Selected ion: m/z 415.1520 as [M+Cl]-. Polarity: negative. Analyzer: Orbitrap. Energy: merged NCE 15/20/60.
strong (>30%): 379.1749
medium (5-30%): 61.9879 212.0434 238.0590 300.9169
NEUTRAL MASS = 380.1824
CANDIDATE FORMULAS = C19H23F3N4O (+0.5 ppm), C10H26F2N6O7 (-1.3 ppm), C11H27F3N6O3S (+2.2 ppm); 37 CHNOPSFCl formulas within 5 ppm
FORMULA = C19H23F3N4O
NEUTRAL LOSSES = ClH (hydrogen chloride) to 379.1749
SMILES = FC(F)(F)c1nc(NC2CCN(CC3CCCO3)CC2)c2ccccc2n1
